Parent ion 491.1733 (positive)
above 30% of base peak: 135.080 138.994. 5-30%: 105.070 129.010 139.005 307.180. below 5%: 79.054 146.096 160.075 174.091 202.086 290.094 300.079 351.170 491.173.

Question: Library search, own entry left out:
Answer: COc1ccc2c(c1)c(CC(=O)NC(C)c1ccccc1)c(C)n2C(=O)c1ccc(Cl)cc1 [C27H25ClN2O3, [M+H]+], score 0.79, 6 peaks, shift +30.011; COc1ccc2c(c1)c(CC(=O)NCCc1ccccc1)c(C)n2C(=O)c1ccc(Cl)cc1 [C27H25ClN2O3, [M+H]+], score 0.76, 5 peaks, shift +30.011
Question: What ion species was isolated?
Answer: [M+H]+
Question: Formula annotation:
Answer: C28H27ClN2O4
Question: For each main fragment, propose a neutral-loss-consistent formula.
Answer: 307.180 C20H23N2O+, 138.994 C7H4ClO+, 135.080 C9H11O+
Question: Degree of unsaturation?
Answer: 16
Question: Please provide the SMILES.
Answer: CCc1ccc(N2C(=O)CC(N(CCc3ccc(OC)cc3)C(=O)c3ccc(Cl)cc3)C2=O)cc1
Question: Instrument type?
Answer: Orbitrap ID-X
Question: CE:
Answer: merged NCE 20/30/60
